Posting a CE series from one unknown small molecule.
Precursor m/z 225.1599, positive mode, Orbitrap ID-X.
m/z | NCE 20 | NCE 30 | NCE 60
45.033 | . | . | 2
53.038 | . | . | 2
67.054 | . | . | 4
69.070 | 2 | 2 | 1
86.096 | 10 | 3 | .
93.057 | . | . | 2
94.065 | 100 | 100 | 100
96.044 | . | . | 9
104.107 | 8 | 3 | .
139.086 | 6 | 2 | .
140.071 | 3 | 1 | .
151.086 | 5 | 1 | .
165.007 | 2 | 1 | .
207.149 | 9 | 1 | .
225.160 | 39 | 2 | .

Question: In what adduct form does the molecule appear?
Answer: [M+H]+
Question: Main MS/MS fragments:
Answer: 94.065 C6H8N+, 86.096 C5H12N+
Question: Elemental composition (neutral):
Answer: C12H20N2O2
Question: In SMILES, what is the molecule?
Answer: CC(C)C(CO)NC(=O)C(C)n1cccc1
